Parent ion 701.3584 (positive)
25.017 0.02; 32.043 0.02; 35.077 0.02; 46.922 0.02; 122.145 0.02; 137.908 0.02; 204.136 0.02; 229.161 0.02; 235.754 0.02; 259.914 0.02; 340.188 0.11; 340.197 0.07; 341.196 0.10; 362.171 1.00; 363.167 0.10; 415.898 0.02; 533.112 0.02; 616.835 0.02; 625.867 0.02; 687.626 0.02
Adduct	[2M+Na]+
Formula	C21H25NO3
Fragments	362.171 C21H25NNaO3+
Smiles	C1CC1N(Cc1ccc(O)c(OC)c1)C(=O)CC(C)c1ccccc1
Name	N-cyclopropyl-N-[(4-hydroxy-3-methoxyphenyl)methyl]-3-phenylbutanamide
Instrument	Bruker timsTOF Pro 2
Collision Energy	40 eV
Ccs	249.0
